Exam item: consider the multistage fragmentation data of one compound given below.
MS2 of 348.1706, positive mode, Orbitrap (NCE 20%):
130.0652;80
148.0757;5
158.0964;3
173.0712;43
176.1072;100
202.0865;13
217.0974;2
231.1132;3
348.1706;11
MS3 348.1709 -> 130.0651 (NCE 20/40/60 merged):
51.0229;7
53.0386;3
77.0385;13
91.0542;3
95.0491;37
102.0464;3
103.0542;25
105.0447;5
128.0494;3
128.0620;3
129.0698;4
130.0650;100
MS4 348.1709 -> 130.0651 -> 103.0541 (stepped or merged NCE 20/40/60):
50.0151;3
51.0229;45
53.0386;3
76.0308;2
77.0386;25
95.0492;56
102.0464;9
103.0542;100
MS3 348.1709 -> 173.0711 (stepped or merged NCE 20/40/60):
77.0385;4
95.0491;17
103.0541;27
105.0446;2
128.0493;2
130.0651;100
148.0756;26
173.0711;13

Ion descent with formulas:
C21H22N3O2+ -(C12H14N2O2)-> C9H8N+ -(CHN)-> C8H7+
C21H22N3O2+ -(C11H13NO)-> C10H9N2O+
Adduct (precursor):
[M+H]+
What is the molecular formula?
C21H21N3O2
Structure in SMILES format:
c1cccc2c1C1(CCN(C(=O)NCc3cccc4cc[nH]c34)C1)OC2
